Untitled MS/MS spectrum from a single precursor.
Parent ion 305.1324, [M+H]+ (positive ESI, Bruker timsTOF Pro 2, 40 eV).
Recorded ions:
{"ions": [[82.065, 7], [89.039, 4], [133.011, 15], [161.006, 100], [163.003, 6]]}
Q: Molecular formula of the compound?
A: C16H20N2O2S
Q: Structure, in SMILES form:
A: CON1CCC(N(C)C(=O)c2csc3ccccc23)CC1
Q: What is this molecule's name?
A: N-(1-methoxypiperidin-4-yl)-N-methyl-1-benzothiophene-3-carboxamide
